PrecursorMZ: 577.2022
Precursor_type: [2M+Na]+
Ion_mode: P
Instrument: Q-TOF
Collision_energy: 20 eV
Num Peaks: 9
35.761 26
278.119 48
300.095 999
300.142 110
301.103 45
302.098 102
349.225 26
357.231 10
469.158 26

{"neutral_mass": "277.1063", "formula": "C13H15N3O4", "fragments": "300.095 C13H15N3NaO4+"}
